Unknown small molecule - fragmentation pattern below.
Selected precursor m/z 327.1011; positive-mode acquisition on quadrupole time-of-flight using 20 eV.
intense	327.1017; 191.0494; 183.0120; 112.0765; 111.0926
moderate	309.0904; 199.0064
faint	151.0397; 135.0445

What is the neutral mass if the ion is [M+H]+? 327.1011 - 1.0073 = 326.0938 Da.
Mass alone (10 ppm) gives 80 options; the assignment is C14H18N2O5S, error +0.6 ppm, RDBE 7.
Peak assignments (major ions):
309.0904 C14H17N2O4S+, loss of water (H2O)
199.0064 C8H7O4S+, loss of C6H12N2O
183.0120 C8H7O3S+, loss of C6H12N2O2
135.0445 C8H7O2+, loss of C6H12N2O3S
112.0765 C6H10NO+, loss of C8H9NO4S
111.0926 C6H11N2+, loss of C8H8O5S
This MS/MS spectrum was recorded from O=C1CCCN1CCNS(=O)(=O)c1ccc2c(c1)OCCO2, which has the formula C14H18N2O5S.
